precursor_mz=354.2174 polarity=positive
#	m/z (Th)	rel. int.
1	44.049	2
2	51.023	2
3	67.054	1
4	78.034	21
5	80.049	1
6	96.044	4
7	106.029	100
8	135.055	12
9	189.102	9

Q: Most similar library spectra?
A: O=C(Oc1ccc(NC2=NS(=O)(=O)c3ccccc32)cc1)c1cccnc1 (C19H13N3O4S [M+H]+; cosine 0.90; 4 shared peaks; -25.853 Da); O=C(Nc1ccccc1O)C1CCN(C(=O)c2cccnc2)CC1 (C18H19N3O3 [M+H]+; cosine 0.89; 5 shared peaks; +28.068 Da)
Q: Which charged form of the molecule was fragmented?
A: [M+H]+
Q: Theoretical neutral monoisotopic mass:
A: 353.2103
Q: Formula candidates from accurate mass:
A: C21H27N3O2 (-0.6 ppm), C16H28ClN7 (+1.8 ppm), C14H27N9S (-2.5 ppm), C15H33Cl2N5 (-3.3 ppm); 13 CHNOPSFCl formulas within 5 ppm
Q: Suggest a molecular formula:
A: C21H27N3O2
Q: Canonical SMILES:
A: Cc1ccc(C)c(OCCNC2CCN(C(=O)c3ccncc3)CC2)c1
Q: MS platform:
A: Orbitrap ID-X
Q: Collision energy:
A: NCE 60
